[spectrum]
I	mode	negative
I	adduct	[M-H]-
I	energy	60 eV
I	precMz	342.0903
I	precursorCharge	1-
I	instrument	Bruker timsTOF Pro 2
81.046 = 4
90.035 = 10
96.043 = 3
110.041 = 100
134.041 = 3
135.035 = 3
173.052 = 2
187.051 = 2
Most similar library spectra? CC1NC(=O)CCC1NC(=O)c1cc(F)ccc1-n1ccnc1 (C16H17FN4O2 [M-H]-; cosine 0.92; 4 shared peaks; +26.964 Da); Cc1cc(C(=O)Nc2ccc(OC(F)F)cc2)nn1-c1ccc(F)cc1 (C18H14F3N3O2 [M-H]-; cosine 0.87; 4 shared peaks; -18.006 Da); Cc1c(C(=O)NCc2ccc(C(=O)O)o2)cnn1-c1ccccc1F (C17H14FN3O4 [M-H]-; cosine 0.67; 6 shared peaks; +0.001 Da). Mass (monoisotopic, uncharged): 343.0968. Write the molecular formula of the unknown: C17H14FN3O4. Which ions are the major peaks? 81.046 C4H5N2-. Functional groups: carboxylic acid; amide; benzene ring; furan; pyrazole; aryl fluoride. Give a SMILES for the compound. Cc1c(C(=O)NCc2ccc(C(=O)O)o2)cnn1-c1ccc(F)cc1.
